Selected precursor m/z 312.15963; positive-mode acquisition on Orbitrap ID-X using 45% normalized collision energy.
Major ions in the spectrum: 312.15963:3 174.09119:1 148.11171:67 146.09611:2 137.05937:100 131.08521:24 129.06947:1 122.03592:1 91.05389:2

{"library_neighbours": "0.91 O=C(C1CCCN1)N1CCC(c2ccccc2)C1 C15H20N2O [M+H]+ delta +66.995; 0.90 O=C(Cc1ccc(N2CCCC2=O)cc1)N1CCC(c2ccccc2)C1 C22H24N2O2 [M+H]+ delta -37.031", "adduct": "[M+H]+", "neutral_mass": "311.1521", "candidate_formulas": "C19H21NO3 (+0.7 ppm), C9H19F2N7O3 (+2.0 ppm), C16H22FNO4 (-3.0 ppm); 15 CHNOPSFCl formulas within 5 ppm", "formula": "C19H21NO3", "diagnostic_ions": "91.05389 = benzyl/tropylium", "smiles": "C1C(c2ccccc2)CCN1C(=O)Cc1ccc(O)c(OC)c1"}
